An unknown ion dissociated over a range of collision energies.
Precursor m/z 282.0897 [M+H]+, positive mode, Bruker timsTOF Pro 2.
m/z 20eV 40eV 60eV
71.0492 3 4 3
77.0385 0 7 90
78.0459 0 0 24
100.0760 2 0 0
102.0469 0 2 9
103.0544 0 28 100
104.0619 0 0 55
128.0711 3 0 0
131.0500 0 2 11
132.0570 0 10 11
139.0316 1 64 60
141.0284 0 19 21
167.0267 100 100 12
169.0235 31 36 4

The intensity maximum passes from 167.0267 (C9H8ClO+) at low energy to 103.0544 (C8H7+) at high energy.
FORMULA: C14H16ClNO3
SMILES: O=C(NCc1cc(Cl)cc2c1OCC2)C1CCCO1
